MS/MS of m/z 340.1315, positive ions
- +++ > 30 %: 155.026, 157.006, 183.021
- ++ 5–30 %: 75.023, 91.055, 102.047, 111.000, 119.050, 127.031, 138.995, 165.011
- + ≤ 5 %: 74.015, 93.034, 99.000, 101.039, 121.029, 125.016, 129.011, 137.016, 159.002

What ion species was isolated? [M+H]+
Mass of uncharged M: 339.1237
Which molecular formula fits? C17H22ClNO4
Main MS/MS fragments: 183.021 C9H8ClO2+, 165.011 C9H6ClO+, 157.006 C7H6ClO2+, 155.026 C8H8ClO+, 138.995 C7H4ClO+, 111.000 C6H4Cl+, 91.055 C7H7+, 75.023 C6H3+
What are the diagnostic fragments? 91.055 = benzyl/tropylium
Output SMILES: CC1CC(C(=O)O)CC(C)N1Cc1cc(Cl)c2c(c1)OCCO2
Molecule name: 1-[(8-chloro-2,3-dihydro-1,4-benzodioxin-6-yl)methyl]-2,6-dimethylpiperidine-4-carboxylic acid
Instrument: Bruker timsTOF Pro 2
CE: 60 eV
CCS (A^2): 180.3
